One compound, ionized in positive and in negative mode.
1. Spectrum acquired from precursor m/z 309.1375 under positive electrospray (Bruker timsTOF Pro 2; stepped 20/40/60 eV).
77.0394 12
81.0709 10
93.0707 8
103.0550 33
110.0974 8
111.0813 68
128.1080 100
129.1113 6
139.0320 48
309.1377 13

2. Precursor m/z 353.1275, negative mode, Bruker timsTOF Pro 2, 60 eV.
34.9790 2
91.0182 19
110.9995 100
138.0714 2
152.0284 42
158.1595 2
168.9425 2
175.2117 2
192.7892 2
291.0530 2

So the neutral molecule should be 308.1302 from 309.1375 as [M+H]+; 308.1293 from 353.1275 as [M+HCOO]-.
{"formula": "C16H21ClN2O2", "fragments": "from the [M+HCOO]- precursor, 152.0284 C8H7ClN-, 110.9995 C6H4Cl-, 91.0182 C6H3O-", "smiles": "CC(NC(=O)NC1CC12CCOCC2)c1ccc(Cl)cc1"}
